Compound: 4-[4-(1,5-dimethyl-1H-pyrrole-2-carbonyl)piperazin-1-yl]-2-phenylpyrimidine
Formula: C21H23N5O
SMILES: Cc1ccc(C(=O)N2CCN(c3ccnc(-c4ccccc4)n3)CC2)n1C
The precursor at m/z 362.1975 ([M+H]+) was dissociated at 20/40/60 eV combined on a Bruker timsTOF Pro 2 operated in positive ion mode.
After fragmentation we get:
up to 5%: 267.124 [C15H15N4O+], 241.145 [C14H17N4+], 198.103 [C12H12N3+]
5 to 30%: 191.118 [C11H15N2O+], 94.065 [C6H8N+]
over 30%: 362.198 [C21H24N5O+], 122.060 [C7H8NO+]
